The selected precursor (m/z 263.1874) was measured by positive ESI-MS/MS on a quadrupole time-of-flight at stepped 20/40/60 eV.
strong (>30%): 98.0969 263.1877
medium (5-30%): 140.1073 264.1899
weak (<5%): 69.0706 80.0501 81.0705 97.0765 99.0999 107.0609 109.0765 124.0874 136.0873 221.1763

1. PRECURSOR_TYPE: [M+H]+
2. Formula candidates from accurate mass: C14H22N4O (+2.9 ppm), C12H27N2O2P (-3.4 ppm), C13H26O5 (+8.0 ppm), C11H26N4OS (-10.0 ppm); 8 CHNOPSFCl formulas within 10 ppm
3. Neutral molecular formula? C14H22N4O
4. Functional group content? amide; piperidine
5. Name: 1-(4-{[(3,6-dimethylpyrazin-2-yl)amino]methyl}piperidin-1-yl)ethan-1-one
6. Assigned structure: CC(=O)N1CCC(CNc2nc(C)cnc2C)CC1
